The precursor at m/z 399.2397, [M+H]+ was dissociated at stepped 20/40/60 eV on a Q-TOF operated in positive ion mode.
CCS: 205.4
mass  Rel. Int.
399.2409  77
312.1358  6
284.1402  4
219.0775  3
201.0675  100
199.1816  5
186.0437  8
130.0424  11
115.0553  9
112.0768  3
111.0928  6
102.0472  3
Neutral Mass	398.2318
Formula	C22H30N4O3
Groups	amide; methoxy; benzene ring; piperidine; pyrazole
Smiles	COc1ccccc1-c1cc(C(=O)N2CCC(C(=O)NC(C)C(C)C)CC2)[nH]n1
